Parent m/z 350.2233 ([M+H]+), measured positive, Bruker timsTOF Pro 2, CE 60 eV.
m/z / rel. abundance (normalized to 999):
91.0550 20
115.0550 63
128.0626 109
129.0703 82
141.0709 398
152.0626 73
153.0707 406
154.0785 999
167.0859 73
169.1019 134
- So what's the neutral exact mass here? 349.2154
- Elemental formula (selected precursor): C22H28N3O+
- Fragment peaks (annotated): 169.1019 C13H13+, 167.0859 C13H11+, 154.0785 C12H10+, 153.0707 C12H9+, 152.0626 C12H8+, 141.0709 C11H9+, 129.0703 C10H9+, 128.0626 C10H8+
- Suggest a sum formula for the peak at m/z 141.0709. C11H9+
- Loss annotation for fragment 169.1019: C9H15N3O
- Which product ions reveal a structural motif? 91.0550 = benzyl/tropylium
- Write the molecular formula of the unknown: C22H27N3O
- How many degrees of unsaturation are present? 11
- Predicted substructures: secondary amine, benzene ring, pyrazole
- Suggested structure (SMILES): CCc1ccc2ccccc2c1CNCC1CCOC1c1ccnn1C
